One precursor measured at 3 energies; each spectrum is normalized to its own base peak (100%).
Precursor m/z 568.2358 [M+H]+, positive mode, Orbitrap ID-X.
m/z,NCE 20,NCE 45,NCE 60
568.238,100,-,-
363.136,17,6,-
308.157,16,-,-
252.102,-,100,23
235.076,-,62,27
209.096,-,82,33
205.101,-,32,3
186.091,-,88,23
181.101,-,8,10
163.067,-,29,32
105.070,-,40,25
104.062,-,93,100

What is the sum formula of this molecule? C32H30FN5O4. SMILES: c1cc(COc2cccc3c2CN(C2CCC(=O)NC2=O)C3=O)ccc1CN1CCN(c2ccc(C#N)cc2F)CC1. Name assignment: Mezigdomide.
